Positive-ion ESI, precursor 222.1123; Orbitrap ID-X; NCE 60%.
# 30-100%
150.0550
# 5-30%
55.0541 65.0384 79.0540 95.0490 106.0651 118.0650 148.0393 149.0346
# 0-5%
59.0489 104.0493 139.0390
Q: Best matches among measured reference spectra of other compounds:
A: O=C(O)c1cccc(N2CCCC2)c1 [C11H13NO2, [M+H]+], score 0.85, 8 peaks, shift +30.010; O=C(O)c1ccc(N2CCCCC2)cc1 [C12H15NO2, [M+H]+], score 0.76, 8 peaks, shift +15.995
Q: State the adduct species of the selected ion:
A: [M+H]+
Q: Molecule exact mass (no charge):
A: 221.1052
Q: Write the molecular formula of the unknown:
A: C12H15NO3
Q: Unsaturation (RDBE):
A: 6
Q: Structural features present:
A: carboxylic acid, alcohol, aniline nitrogen, benzene ring, piperidine
Q: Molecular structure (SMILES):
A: O=C(O)c1ccc(N2CCC(O)CC2)cc1
Q: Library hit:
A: 4-(4-hydroxypiperidin-1-yl)benzoic acid
